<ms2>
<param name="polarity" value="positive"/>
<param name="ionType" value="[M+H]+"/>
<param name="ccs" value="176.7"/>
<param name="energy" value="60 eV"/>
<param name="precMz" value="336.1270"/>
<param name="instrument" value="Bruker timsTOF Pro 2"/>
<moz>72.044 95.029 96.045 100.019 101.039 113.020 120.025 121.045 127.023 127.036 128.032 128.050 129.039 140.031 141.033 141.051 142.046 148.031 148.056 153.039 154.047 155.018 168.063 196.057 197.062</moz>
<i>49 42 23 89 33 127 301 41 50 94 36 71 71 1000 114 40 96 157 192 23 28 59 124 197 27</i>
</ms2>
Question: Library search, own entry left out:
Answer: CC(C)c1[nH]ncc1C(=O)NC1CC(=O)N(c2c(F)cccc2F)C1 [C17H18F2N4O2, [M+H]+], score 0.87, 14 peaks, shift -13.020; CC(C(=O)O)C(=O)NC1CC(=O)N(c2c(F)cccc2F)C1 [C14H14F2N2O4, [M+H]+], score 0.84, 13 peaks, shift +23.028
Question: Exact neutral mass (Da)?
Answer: 335.1194
Question: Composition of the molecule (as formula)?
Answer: C15H15F2N5O2
Question: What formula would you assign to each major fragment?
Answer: 196.057 C10H8F2NO+; 148.056 C9H7FN+; 140.031 C7H4F2N+; 120.025 C7H3FN+; 113.020 C6H3F2+
Question: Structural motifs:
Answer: amide, lactam, benzene ring, aryl fluoride
Question: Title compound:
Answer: 1-[1-(2,6-difluorophenyl)-2-oxopyrrolidin-3-yl]-N,N-dimethyl-1H-1,2,3-triazole-4-carboxamide
Question: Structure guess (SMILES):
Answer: CN(C)C(=O)c1cn(C2CCN(c3c(F)cccc3F)C2=O)nn1
